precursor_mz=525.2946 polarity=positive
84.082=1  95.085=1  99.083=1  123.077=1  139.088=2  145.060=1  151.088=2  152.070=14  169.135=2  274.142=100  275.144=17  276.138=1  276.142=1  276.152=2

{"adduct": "[2M+Na]+", "neutral_mass": "251.1521", "formula": "C14H21NO3", "rdbe": "5", "smiles": "O=C(O)C1CCCN(C(=O)C=C2CCCCC2)C1", "instrument": "Bruker timsTOF Pro 2", "collision_energy": "60 eV", "ccs": "229.0"}
